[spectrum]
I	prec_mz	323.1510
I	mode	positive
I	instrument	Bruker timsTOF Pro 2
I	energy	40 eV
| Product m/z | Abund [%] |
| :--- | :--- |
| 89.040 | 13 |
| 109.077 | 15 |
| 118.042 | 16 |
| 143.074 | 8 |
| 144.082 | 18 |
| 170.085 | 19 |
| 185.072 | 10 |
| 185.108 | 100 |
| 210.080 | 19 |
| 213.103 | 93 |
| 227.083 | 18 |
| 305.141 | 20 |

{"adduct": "[M+H]+", "neutral_mass": "322.1430", "formula": "C18H18N4O2", "fragments": "305.141 C18H17N4O+, 227.083 C13H11N2O2+, 213.103 C13H13N2O+, 210.080 C13H10N2O+, 185.108 C12H13N2+, 170.085 C11H10N2+, 109.077 C6H9N2+, 89.040 C7H5+", "neutral_losses": "H2O (water) to 305.141", "smiles": "Cc1cc(C)n(Cc2cccc(C(=O)Nc3cnccc3O)c2)n1"}
